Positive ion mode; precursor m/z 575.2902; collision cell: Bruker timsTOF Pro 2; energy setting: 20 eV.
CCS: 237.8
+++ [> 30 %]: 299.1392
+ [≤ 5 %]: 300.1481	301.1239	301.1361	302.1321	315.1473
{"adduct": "[2M+Na]+", "formula": "C12H24N2O3S", "precursor_ion": "C24H48N4NaO6S2+"}
